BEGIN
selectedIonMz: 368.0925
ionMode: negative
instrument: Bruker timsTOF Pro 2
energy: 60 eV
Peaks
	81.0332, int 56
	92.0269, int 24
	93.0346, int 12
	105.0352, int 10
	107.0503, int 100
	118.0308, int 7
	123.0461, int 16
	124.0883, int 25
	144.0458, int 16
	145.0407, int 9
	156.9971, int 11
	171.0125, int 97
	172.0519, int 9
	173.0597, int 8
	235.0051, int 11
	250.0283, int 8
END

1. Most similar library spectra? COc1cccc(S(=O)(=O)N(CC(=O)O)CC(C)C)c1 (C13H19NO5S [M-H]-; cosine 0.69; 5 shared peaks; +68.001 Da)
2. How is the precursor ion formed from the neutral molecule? [M-H]-
3. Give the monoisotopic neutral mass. 369.0995
4. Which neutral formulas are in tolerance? C15H19N3O6S (+0.9 ppm), C9H17F5N5O3P (+2.3 ppm), C9H17F2N9OS2 (+8.7 ppm); 120 CHNOPSFCl formulas within 10 ppm
5. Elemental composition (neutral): C15H19N3O6S
6. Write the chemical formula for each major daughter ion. 171.0125 C7H7O3S-, 124.0883 C6H10N3-, 107.0503 C7H7O-
7. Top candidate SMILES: COc1cc(S(=O)(=O)Nc2ccn(C(C)C)n2)cc(C(=O)O)c1OC
